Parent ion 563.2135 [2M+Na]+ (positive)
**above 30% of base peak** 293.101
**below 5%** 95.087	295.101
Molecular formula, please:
C14H14N4O2
Peak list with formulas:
293.101 C14H14N4NaO2+
How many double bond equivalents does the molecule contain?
10
Inferred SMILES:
O=C(c1nnc2ccccc2n1)N1CC(O)C2(CC2)C1
What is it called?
5-(1,2,4-benzotriazine-3-carbonyl)-5-azaspiro[2.4]heptan-7-ol
Which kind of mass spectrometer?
Bruker timsTOF Pro 2
CE:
60 eV
CCS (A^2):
244.3
